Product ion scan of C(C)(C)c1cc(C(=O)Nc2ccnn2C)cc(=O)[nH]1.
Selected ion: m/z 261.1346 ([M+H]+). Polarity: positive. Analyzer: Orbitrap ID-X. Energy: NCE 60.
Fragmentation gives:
# Mass  Abund
67.0539  100
70.0648  55
91.0539  69
93.0695  53
95.0488  41
98.0709  26
108.0804  34
136.0753  22
